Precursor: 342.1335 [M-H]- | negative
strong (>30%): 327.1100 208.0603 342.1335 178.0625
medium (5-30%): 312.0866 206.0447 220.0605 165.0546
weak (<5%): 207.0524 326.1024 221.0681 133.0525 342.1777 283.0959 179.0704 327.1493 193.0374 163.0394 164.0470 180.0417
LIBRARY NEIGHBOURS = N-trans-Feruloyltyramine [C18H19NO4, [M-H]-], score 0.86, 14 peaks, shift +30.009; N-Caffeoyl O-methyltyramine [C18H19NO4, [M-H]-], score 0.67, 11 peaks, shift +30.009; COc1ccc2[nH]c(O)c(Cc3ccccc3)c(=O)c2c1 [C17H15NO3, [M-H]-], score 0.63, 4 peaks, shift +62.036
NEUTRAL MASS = 343.1420
FORMULA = C19H21NO5
SMILES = COc1cc(C=CC(=O)NCCc2ccc(O)cc2)cc(OC)c1O
NAME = N-Trans-Sinapoyltyramine
REPORTED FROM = Raphanus sativus, Lindera glauca
INSTRUMENT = Orbitrap ID-X
COLLISION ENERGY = NCE 30%
